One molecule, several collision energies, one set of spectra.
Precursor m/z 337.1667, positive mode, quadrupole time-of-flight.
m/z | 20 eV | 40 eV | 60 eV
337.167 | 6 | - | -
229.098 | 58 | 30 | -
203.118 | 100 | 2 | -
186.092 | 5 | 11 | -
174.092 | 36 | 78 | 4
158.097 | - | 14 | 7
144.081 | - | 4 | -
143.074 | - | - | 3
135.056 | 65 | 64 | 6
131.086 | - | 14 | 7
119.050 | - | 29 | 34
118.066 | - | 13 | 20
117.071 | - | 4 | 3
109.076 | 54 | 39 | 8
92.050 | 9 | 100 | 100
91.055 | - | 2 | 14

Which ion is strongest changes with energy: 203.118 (C12H15N2O+) at the low end, 92.050 (C6H6N+) at the high end.
ADDUCT: [M+H]+
FRAGMENTS: 229.098 C13H13N2O2+, 203.118 C12H15N2O+, 186.092 C12H12NO+, 174.092 C11H12NO+, 158.097 C11H12N+, 135.056 C7H7N2O+, 118.066 C8H8N+, 109.076 C6H9N2+
FORMULA: C19H20N4O2
NAME: 3-{2-[2-(4-methylphenyl)-1,3-oxazol-4-yl]ethyl}-1-[(pyridin-2-yl)methyl]urea
SMILES: Cc1ccc(-c2nc(CCNC(=O)NCc3ccccn3)co2)cc1
